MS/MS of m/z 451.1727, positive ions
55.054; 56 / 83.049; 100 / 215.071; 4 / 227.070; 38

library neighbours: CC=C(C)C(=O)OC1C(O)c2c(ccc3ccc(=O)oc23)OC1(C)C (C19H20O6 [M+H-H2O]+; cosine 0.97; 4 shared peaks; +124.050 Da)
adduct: [M+Na]+
neutral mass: 428.1835
candidate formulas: C24H28O7 (-0.1 ppm), C24H32Cl2F2 (-3.3 ppm), C18H37O5PS2 (+3.4 ppm); 75 CHNOPSFCl formulas within 5 ppm
formula: C24H28O7
np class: Shikimates and Phenylpropanoids > Coumarins
smiles: CC=C(C)C(=O)OC1C(OC(=O)CC(C)C)c2c(ccc3ccc(=O)oc23)OC1(C)C
name: Praeruptorin E
main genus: Rhinacanthus
instrument: Orbitrap ID-X
collision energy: NCE 45%
